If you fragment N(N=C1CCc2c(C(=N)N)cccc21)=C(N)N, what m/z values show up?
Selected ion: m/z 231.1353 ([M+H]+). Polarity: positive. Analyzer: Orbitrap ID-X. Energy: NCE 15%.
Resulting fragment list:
M/Z & I \\
60.0555 & 2 \\
172.0871 & 74 \\
173.0950 & 3 \\
214.1092 & 11 \\
231.1358 & 100 \\
